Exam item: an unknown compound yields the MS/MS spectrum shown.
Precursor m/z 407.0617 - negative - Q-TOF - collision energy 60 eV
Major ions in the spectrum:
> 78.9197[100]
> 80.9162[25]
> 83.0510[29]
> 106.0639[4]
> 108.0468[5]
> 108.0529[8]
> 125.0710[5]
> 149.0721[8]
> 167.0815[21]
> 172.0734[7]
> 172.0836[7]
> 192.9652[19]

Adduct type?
[M+HCOO]-
Predicted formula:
C17H19BrN2O2
Does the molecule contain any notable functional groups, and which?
amide; benzene ring; aryl bromide
Can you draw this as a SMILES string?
Cc1noc(C)c1CCC(=O)NC1CCc2c(Br)cccc21
